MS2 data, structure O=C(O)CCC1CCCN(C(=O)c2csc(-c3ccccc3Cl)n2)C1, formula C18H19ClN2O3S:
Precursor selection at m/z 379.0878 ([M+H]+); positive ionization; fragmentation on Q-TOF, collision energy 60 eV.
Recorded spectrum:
- 84.9743 / 4
- 150.0110 / 32
- 158.0066 / 4
- 159.0144 / 21
- 162.0114 / 7
- 166.9722 / 7
- 193.9834 / 100
- 221.9786 / 58
